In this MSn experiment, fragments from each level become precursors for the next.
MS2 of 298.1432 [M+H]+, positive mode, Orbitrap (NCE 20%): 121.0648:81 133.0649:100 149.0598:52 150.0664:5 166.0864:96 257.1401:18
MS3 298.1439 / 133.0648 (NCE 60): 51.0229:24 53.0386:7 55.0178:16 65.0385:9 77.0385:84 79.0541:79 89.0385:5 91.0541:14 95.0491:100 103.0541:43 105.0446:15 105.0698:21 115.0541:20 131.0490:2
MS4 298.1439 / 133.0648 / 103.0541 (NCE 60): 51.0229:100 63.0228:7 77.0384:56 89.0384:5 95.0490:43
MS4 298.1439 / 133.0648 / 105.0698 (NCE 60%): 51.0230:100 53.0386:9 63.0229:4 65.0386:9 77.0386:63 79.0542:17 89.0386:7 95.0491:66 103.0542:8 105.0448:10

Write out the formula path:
C18H20NO3+, minus C9H11NO2 gives C9H9O+, minus CH2O gives C8H7+
C18H20NO3+, minus C9H11NO2 gives C9H9O+, minus CO gives C8H9+
- Suggest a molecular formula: C18H19NO3
- Inferred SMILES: COc1cccc(CC(=O)NC2c3ccccc3CC2O)c1
